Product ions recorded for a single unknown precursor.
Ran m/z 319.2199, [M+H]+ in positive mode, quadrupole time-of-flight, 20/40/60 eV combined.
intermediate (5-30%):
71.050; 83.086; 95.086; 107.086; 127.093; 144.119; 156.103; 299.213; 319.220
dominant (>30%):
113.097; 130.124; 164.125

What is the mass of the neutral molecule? 318.2119
What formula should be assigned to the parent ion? C16H29F2N2O2+
Major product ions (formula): 164.125 C8H16F2N+, 130.124 C7H16NO+, 113.097 C7H13O+, 95.086 C7H11+, 83.086 C6H11+
What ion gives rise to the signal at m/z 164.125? C8H16F2N+
Neutral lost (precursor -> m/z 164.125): C8H13NO2
Composition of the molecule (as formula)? C16H28F2N2O2
Determine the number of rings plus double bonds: 3
Substructures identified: urea
What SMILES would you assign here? CC1COCCC1CNC(=O)NC(C)C1CCC(F)(F)CC1
